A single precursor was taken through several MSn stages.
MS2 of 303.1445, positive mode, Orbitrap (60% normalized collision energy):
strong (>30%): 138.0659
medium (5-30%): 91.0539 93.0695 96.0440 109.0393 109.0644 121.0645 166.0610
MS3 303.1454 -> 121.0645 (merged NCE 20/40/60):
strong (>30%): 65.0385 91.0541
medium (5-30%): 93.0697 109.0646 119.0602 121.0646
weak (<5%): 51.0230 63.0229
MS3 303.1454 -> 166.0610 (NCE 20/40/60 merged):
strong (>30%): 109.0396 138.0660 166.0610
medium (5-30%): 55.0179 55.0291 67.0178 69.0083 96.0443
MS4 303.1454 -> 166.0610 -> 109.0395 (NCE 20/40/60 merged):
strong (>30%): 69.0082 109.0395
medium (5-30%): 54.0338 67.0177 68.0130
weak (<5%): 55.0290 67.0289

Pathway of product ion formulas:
C15H19N4O3+ -(C7H10N4O2)-> C8H9O+
C15H19N4O3+ -(C8H11NO)-> C7H8N3O2+ -(C2H3NO)-> C5H5N2O+
{"adduct": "[M+H]+", "formula": "C15H18N4O3", "smiles": "COc1ccccc1CNC(=O)Cn1c(N)nc(C)cc1=O", "name": "2-(2-AMINO-4-METHYL-6-OXO-1,6-DIHYDROPYRIMIDIN-1-YL)-N-[(2-METHOXYPHENYL)METHYL]ACETAMIDE"}
